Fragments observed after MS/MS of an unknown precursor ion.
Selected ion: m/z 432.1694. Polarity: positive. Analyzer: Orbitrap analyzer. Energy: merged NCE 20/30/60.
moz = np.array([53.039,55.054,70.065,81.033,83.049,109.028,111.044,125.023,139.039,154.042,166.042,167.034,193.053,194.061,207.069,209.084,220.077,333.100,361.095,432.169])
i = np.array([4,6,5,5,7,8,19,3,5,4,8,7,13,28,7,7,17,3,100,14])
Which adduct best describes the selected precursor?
[M+H]+
What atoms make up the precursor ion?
C22H27ClN3O4+
Which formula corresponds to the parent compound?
C22H26ClN3O4
What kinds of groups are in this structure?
amide, tertiary amine, aniline nitrogen, benzene ring, piperazine, pyrrolidine, aryl chloride
Connectivity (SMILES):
O=C(COc1coc(CN2CCN(c3cccc(Cl)c3)CC2)cc1=O)N1CCCC1
